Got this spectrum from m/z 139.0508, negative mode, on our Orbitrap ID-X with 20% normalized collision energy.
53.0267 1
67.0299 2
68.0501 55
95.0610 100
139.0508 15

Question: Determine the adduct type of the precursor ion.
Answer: [M-H]-
Question: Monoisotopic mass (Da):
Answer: 140.0586
Question: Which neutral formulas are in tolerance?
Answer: C6H8N2O2 (-3.6 ppm)
Question: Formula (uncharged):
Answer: C6H8N2O2
Question: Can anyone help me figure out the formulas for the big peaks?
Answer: 95.0610 C5H7N2-
Question: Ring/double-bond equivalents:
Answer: 4
Question: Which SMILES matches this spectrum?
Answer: Cc1cnn(C)c1C(=O)O
